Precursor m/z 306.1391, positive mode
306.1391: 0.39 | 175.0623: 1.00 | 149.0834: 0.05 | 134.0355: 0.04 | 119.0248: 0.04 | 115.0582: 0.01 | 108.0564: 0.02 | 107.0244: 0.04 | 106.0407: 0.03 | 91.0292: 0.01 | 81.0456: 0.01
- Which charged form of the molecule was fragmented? [M+H]+
- Which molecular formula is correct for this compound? C14H19N5OS
- Which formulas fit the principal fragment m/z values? 175.0623 C8H7N4O+, 149.0834 C7H9N4+
- Best-matching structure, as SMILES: n1c(C)nc2ccc(NC(=O)NCC3(C)CCCS3)cn12
- MS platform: Bruker timsTOF Pro 2
- Energy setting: 20/40/60 eV combined
- Collision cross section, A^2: 177.8
